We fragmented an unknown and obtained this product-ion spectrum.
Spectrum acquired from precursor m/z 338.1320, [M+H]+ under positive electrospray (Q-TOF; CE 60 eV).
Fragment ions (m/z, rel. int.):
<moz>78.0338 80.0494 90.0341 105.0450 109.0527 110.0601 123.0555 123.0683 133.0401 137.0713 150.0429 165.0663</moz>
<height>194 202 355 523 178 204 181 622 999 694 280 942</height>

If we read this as [M+H]+, the neutral should be 338.1320 - 1.0073 = 337.1247 Da.
59 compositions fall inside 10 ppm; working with C16H17F2N3O3 (+2.7 ppm; RDBE 9).
Which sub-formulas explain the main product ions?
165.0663 C8H9N2O2+, loss of C8H9F2NO
150.0429 C7H6N2O2+, loss of C9H12F2NO
137.0713 C7H9N2O+, loss of C9H9F2NO2
133.0401 C7H5N2O+, loss of C9H13F2NO2
123.0683 C7H9NO+, loss of C9H9F2N2O2
110.0601 C6H8NO+, loss of C10H10F2N2O2
105.0450 C6H5N2+, loss of C10H13F2NO3
90.0341 C6H4N+, loss of C10H14F2N2O3
80.0494 C5H6N+, loss of C11H12F2N2O3
Rough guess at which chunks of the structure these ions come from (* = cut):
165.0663 *C(=O)NCc1ccnc(OC)c1
150.0429 *Oc1cc(CNC(*)=O)ccn1
137.0713 *NCc1ccnc(OC)c1
133.0401 *C(=O)NCc1ccnc(*)c1
Candidate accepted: COc1cc(CNC(=O)NCCOc2ccc(F)c(F)c2)ccn1, C16H17F2N3O3.
